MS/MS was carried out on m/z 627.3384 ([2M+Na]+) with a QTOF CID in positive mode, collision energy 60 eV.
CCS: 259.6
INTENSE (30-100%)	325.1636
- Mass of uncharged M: 302.1743
- Assigned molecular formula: C16H22N4O2
